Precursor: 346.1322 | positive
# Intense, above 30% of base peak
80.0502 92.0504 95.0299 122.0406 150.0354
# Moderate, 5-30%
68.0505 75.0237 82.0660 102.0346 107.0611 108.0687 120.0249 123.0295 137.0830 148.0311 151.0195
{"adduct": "[M+H]+", "formula": "C16H16FN5O3", "fragments": "150.0354 C8H5FNO+; 122.0406 C7H5FN+; 120.0249 C7H3FN+", "groups": "amide; methoxy; benzene ring; pyrrolidine; aryl fluoride", "name": "2-(5-fluoro-1,2-benzoxazol-3-yl)-1-[(3S,4S)-3-methoxy-4-(1H-1,2,3-triazol-4-yl)pyrrolidin-1-yl]ethan-1-one", "smiles": "COC1CN(C(=O)Cc2noc3ccc(F)cc23)CC1c1c[nH]nn1", "instrument": "Bruker timsTOF Pro 2", "collision_energy": "60 eV"}
